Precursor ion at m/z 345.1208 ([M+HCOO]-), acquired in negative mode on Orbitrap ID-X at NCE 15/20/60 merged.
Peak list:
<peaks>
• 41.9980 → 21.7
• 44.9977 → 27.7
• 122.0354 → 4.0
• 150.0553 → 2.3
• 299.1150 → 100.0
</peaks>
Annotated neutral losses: CH2O2 (formic acid from the adduct) to 299.1150. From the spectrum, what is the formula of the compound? C15H16N4O3. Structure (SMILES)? COc1cccc(C(=O)NCCNC(=O)c2cnccn2)c1.
